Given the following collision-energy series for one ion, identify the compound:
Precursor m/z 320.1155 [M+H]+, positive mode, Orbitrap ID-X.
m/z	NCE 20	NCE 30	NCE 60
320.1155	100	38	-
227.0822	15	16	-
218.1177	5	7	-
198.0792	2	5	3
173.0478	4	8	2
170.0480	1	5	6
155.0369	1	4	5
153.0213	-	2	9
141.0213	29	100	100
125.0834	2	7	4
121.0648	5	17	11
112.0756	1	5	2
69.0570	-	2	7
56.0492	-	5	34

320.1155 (C16H19ClN3O2+) dominates at low energy and 141.0213 (C6H6ClN2+) at high energy.
What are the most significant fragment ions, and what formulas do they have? 141.0213 C6H6ClN2+, 121.0648 C8H9O+, 56.0492 C3H6N+
Which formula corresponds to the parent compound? C16H18ClN3O2
Suggested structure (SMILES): CC(Oc1ccccc1)C(=O)N1CC(Cn2cc(Cl)cn2)C1
